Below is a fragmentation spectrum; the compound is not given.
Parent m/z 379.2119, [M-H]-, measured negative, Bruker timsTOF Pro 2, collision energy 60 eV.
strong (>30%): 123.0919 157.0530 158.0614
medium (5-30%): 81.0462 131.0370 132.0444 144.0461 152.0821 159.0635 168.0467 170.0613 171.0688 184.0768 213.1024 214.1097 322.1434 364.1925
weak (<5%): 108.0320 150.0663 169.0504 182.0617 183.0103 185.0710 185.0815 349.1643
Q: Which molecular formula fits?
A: C22H28N4O2
Q: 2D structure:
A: COc1ccc2[nH]cc(C3CCN(C(=O)c4cnn(C(C)C)c4C)CC3)c2c1
Q: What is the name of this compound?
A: 5-methoxy-3-{1-[5-methyl-1-(propan-2-yl)-1H-pyrazole-4-carbonyl]piperidin-4-yl}-1H-indole
